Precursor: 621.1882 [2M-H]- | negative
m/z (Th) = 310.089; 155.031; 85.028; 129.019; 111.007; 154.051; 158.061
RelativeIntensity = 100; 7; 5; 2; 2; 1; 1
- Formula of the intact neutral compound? C15H15F2NO4
- Exercise: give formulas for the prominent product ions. 310.089 C15H14F2NO4-; 85.028 C4H5O2-
- Present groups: carboxylic acid, amide, benzene ring, morpholine, aryl fluoride
- SMILES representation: O=C(O)C1CC1C(=O)N1CCOC(c2ccc(F)c(F)c2)C1
- Which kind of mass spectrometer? Bruker timsTOF Pro 2
- Collision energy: 20/40/60 eV combined
- CCS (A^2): 231.5
